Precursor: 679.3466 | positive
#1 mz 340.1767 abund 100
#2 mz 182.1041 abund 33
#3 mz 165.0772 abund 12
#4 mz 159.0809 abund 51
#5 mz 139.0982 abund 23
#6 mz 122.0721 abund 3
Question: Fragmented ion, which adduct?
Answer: [2M+H]+
Question: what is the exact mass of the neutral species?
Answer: 339.1695
Question: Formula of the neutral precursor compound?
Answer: C18H21N5O2
Question: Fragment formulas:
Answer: 340.1767 C18H22N5O2+; 182.1041 C7H12N5O+; 165.0772 C7H9N4O+; 159.0809 C11H11O+; 139.0982 C6H11N4+; 122.0721 C6H8N3+
Question: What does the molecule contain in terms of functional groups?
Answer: urea, benzene ring, furan
Question: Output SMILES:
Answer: Cc1c(C(C)NC(=O)NCc2nnc3n2CCC3)oc2ccccc12
Question: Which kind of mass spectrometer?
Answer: Bruker timsTOF Pro 2
Question: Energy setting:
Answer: 20/40/60 eV combined
Question: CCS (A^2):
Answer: 248.1
